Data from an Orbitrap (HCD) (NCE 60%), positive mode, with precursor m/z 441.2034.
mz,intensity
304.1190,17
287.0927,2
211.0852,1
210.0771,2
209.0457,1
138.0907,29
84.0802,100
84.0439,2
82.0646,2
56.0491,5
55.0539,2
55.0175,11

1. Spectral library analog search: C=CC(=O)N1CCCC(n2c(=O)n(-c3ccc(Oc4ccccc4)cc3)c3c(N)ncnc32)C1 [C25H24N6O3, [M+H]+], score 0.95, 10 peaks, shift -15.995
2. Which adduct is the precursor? [M+H]+
3. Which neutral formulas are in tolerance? C25H24N6O2 (+0.1 ppm), C14H29FN8O5S (-1.0 ppm), C13H27F2N10O3P (-2.7 ppm); 84 CHNOPSFCl formulas within 5 ppm
4. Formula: C25H24N6O2
5. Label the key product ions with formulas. 304.1190 C17H14N5O+, 138.0907 C8H12NO+, 84.0802 C5H10N+
6. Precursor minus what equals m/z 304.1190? C8H11NO
7. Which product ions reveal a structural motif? 84.0802 = tetrahydropyridinium (piperidine type)
8. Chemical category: Benzenoids > Benzene and substituted derivatives > Diphenylethers
9. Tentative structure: C=CC(=O)N1CCCC(n2nc(-c3ccc(Oc4ccccc4)cc3)c3c(N)ncnc32)C1
10. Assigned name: Ibrutinib
